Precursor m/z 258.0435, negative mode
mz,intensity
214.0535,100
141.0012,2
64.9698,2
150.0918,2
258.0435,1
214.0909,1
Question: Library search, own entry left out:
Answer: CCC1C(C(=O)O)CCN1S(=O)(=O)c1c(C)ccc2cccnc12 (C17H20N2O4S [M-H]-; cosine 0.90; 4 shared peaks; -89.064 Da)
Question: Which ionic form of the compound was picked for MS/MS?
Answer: [M-H]-
Question: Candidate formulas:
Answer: C12H10N3O2P (-1.1 ppm), C8H15F2NO2S2 (-1.7 ppm), C10H13NO5S (-2.6 ppm), C5H12Cl2FN7 (-2.9 ppm); 12 CHNOPSFCl formulas within 5 ppm
Question: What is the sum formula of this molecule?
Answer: C10H13NO5S
Question: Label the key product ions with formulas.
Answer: 214.0535 C9H12NO3S-
Question: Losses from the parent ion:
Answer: CO2 (carbon dioxide) to 214.0535
Question: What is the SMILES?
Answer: COCCNS(=O)(=O)c1ccccc1C(=O)O
Question: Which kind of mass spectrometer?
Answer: Orbitrap ID-X
Question: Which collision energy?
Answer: NCE 20%
